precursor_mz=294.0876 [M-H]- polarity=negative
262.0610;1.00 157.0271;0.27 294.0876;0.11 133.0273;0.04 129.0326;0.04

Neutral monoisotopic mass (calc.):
295.0957
Possible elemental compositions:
C8H17N5O5S (-0.6 ppm), C10H14N7O2P (+0.7 ppm), C14H15F2N3S (-2.0 ppm), C16H13N3O3 (-2.8 ppm), C10H18ClF4NO2 (-4.6 ppm); 17 CHNOPSFCl formulas within 5 ppm
Q: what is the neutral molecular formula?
C16H13N3O3
Functional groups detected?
ketone; methoxy; carbamate; benzene ring; imidazole
Any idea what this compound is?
mebendazole
Structure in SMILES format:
COC(=O)Nc1nc2ccc(C(=O)c3ccccc3)cc2[nH]1
Which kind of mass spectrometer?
Orbitrap ID-X
Collision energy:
stepped or merged NCE 20/60
